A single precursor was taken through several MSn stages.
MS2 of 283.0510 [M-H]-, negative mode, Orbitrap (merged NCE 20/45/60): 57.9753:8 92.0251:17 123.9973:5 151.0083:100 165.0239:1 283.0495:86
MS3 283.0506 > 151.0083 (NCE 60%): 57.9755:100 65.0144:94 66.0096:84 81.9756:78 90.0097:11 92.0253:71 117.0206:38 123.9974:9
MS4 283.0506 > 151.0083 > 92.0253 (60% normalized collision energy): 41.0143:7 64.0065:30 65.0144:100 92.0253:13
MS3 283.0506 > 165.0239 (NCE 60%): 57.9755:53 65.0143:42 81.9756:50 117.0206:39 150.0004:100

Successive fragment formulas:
C10H11N4O4S- -(C5H8O4)-> C5H3N4S- -(CHNS)-> C4H2N3-
C10H11N4O4S- -(C4H6O4)-> C6H5N4S-
FORMULA: C10H12N4O4S
NAME: (2R,3S,4R,5R)-2-(hydroxymethyl)-5-(6-sulfanylpurin-9-yl)oxolane-3,4-diol
SMILES: OCC1OC(n2cnc3c(=S)nc[nH]c32)C(O)C1O
